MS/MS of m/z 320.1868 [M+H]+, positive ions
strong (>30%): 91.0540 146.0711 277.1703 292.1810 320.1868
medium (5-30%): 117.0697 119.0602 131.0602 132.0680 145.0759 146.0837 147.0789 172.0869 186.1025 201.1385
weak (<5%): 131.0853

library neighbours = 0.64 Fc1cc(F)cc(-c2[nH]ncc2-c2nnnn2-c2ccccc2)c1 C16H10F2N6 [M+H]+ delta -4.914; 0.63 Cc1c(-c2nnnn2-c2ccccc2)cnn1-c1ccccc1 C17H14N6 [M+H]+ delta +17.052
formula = C19H21N5
fragments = 131.0853 C10H11+, 117.0697 C9H9+, 91.0540 C7H7+
groups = benzene ring, piperidine
smiles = c1ccc(CC2CCN(c3nnnn3-c3ccccc3)CC2)cc1
instrument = Orbitrap ID-X
collision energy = merged NCE 20/30/60
